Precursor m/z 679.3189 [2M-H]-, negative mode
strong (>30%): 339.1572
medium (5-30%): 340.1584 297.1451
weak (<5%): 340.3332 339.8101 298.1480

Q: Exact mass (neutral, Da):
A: 340.1634
Q: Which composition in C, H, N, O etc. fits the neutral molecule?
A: C16H24N2O6
Q: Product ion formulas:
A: 339.1572 C16H23N2O6-; 297.1451 C14H21N2O5-
Q: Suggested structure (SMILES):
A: CC(=O)N(CC(=O)O)CC1CN(C(=O)C2CC3CCC2O3)CCO1
Q: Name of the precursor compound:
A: 2-{N-[(4-{7-oxabicyclo[2.2.1]heptane-2-carbonyl}morpholin-2-yl)methyl]acetamido}acetic acid
Q: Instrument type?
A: Bruker timsTOF Pro 2
Q: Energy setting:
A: 40 eV
Q: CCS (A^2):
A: 263.7
